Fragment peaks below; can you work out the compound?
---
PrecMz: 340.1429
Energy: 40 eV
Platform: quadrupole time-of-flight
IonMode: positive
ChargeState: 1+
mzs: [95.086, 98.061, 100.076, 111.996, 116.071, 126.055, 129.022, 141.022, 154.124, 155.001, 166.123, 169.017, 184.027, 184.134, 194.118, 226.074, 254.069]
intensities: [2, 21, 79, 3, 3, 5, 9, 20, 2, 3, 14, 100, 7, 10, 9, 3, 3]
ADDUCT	[M+H]+
FORMULA	C16H22ClN3O3
SMILES	O=C(CN1CCOCC1C1CCCC1O)Nc1ccc(Cl)cn1
NAME	N-(5-chloropyridin-2-yl)-2-[3-(2-hydroxycyclopentyl)morpholin-4-yl]acetamide
